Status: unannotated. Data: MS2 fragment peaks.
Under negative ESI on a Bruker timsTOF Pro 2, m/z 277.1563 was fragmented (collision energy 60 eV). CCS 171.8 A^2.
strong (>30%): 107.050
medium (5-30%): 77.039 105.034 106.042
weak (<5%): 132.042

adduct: [M-H]-
precursor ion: C15H21N2O3-
fragments: 107.050 C7H7O-, 106.042 C7H6O-, 77.039 C6H5-
formula: C15H22N2O3
rdbe: 6
smiles: Cc1ccc(O)c(C(=O)NCCCN2CCOCC2)c1
